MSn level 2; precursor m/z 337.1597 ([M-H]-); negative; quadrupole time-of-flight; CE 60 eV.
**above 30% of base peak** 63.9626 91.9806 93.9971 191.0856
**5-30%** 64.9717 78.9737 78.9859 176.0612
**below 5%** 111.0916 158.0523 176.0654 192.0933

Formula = C17H26N2O3S
Smiles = CCc1ccc(CC(=O)N2CCCC(CNS(C)(=O)=O)C2)cc1
